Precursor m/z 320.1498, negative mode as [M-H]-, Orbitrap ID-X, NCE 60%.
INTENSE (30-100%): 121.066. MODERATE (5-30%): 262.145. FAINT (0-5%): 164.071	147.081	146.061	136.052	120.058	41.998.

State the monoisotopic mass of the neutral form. 321.1576. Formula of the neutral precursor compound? C17H23NO5. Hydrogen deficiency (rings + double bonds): 7. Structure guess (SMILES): Cc1cc(C(=O)NC(C)C2CCCO2)cc(C)c1OCC(=O)O.
